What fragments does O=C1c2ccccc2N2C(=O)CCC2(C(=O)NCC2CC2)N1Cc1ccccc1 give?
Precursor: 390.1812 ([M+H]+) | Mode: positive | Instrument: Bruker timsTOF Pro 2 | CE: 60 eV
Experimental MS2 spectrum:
Strong [>30%]: 91.055 [C7H7+] | Medium [5-30%]: 130.066 [C9H8N+]; 158.061 [C10H8NO+]; 186.056 [C11H8NO2+] | Weak [<5%]: 156.045 [C10H6NO+]; 173.072 [C10H9N2O+]; 185.071 [C11H9N2O+]
CCS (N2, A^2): 189.5
